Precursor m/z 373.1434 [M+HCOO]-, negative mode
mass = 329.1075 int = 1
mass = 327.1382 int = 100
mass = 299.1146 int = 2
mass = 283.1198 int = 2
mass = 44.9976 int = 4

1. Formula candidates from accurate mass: C15H24N2O4S (-1.5 ppm), C12H22F2N2O6 (+1.8 ppm), C15H30ClFS2 (-2.9 ppm), C14H22FN4O2P (-3.8 ppm); 25 CHNOPSFCl formulas within 5 ppm
2. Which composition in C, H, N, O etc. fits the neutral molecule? C15H24N2O4S
3. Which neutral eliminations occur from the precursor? CH2O2 (formic acid from the adduct) to 327.1382
4. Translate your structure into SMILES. CCCCS(=O)(=O)NCC1CCN(C(=O)c2ccoc2)CC1
5. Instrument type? Orbitrap ID-X
6. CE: 20% (normalized)
